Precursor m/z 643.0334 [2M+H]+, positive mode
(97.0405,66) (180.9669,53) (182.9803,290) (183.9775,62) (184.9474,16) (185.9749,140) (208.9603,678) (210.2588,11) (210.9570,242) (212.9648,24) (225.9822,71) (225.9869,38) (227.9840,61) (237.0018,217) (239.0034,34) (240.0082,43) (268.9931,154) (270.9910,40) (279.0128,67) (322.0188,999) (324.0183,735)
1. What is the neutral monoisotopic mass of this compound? 321.0113
2. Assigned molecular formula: C13H12BrN3O2
3. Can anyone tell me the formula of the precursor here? C26H25Br2N6O4+
4. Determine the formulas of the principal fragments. 322.0188 C13H13BrN3O2+, 208.9603 C9H6BrO+, 182.9803 C8H8Br+
5. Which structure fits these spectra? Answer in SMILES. N#CCCN1C(=O)CC(c2cccc(Br)c2)NC1=O
6. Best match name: 3-[(4R)-4-(3-bromophenyl)-2,6-dioxo-1,3-diazinan-1-yl]propanenitrile
7. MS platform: Bruker timsTOF Pro 2
8. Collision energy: 20/40/60 eV combined
9. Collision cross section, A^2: 213.2
